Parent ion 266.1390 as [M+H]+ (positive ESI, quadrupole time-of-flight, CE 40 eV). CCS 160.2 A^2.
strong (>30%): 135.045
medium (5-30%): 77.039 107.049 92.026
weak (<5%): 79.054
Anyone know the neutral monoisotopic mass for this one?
265.1314
Possible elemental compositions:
C14H19NO4 (+1.2 ppm), C7H16F5N5 (-3.3 ppm), C9H20ClN5O2 (+4.4 ppm); 12 CHNOPSFCl formulas within 10 ppm
Provide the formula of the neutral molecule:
C14H19NO4
Assign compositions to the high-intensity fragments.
135.045 C8H7O2+, 107.049 C7H7O+, 92.026 C6H4O+, 77.039 C6H5+
What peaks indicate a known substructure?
135.045 = methylenedioxybenzyl or methoxybenzoyl, 77.039 = phenyl
Functional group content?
carboxylic acid; amide; methoxy; benzene ring
Structure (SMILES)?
COc1ccc(C(=O)NC(C(=O)O)C(C)(C)C)cc1
